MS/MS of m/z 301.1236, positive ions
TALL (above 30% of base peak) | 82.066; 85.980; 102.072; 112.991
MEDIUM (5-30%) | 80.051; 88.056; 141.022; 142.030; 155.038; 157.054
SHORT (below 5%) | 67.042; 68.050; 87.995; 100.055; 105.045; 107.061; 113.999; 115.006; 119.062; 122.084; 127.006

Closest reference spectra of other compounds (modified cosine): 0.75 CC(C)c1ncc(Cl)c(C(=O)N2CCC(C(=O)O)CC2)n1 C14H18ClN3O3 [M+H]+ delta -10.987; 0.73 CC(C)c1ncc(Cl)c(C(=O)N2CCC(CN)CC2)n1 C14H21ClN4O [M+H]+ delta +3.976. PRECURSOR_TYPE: [M+H]+. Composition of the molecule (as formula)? C13H18ClFN4O. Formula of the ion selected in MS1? C13H19ClFN4O+. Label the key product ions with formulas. 112.991 C4H2ClN2+; 102.072 C5H9FN+; 82.066 C5H8N+. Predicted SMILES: CC(C)c1ncc(Cl)c(C(=O)NCC2CC(F)CN2)n1. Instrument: Bruker timsTOF Pro 2. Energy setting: 60 eV. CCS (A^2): 172.0.
